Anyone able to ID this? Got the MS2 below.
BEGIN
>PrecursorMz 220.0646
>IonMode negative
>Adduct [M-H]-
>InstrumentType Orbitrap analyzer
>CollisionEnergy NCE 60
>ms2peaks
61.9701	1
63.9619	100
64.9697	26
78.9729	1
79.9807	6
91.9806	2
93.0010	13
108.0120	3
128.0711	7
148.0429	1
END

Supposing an [M-H]- ion, M works out to 220.0646 + 1.0073 = 221.0719 Da.
Accurate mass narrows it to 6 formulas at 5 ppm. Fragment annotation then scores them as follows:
C11H12ClN3 -0.4 ppm, 0%
C8H15NO4S -1.4 ppm, 99%
C6H9F2N5O2 -2.5 ppm, 0%
C7H13FN3O2P -4.8 ppm, 4%
The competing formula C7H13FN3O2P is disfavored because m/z 63.9619, explained by C8H15NO4S as O2S-, is not a subformula ion of it.
Record: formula C8H15NO4S; mass accuracy -1.4 ppm; RDBE 2; chosen by fragment support.
Fragment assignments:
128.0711 C6H10NO2-, loss of C2H4O2S
93.0010 C2H5O2S-, loss of C6H9NO2
79.9807 H2NO2S-, loss of C8H12O2
64.9697 HO2S-, loss of C8H13NO2
63.9619 O2S-, loss of C8H14NO2
Structural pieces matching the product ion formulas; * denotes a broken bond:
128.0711 *N1CCC(C(=O)O)CC1
93.0010 *S(=O)(=O)CC
Hence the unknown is CCS(=O)(=O)N1CCC(C(=O)O)CC1, corresponding to C8H15NO4S.
